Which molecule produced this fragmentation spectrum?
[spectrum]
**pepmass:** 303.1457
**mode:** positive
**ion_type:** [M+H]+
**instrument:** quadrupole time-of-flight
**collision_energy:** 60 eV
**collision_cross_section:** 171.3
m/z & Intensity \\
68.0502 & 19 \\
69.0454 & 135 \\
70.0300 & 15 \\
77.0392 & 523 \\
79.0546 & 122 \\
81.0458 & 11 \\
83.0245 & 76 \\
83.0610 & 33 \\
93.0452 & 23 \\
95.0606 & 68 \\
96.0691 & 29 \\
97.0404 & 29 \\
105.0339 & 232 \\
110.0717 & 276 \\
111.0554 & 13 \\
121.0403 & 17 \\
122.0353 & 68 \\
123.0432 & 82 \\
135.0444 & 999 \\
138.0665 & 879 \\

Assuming [M+H]+, what neutral mass results? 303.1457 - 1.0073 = 302.1384 Da.
Exam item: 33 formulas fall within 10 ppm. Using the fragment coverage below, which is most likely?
C15H18N4O3 +1.8 ppm, 100%
C12H19FN4O4 -2.0 ppm, 100%
C13H23N2O4P -3.7 ppm, 100%
C10H19ClN8O +4.6 ppm, 100%
Result: C15H18N4O3 (+1.8 ppm, RDBE 9). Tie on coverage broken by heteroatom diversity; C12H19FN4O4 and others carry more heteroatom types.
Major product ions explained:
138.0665 C6H8N3O+, loss of C9H11NO2
135.0444 C8H7O2+, loss of C7H12N4O; methylenedioxybenzyl or methoxybenzoyl
110.0717 C5H8N3+, loss of C10H11NO3
105.0339 C7H5O+, loss of C8H14N4O2
77.0392 C6H5+, loss of C9H14N4O3; phenyl
Structure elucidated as Cc1cc(NC(=O)N(C)Cc2ccc3c(c2)OCO3)n(C)n1; its formula is C15H18N4O3.
